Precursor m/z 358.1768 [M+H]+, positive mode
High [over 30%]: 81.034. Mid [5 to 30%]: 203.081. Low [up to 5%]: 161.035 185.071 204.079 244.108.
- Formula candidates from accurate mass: C16H24FN3O5 (-1.3 ppm), C19H23N3O4 (+1.9 ppm), C18H28ClNO4 (-3.3 ppm), C9H21F6N7O (-4.6 ppm), C20H24FN3S (+5.7 ppm); 55 CHNOPSFCl formulas within 10 ppm
- What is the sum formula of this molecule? C19H23N3O4
- Major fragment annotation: 203.081 C11H11N2O2+; 81.034 C5H5O+
- To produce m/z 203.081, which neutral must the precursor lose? C8H13NO2
- Proposed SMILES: CCCc1noc2nc(C)cc(C(=O)N(CCOC)Cc3ccco3)c12
- Which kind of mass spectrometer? Bruker timsTOF Pro 2
- Which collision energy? 40 eV
- Collision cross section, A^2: 181.9
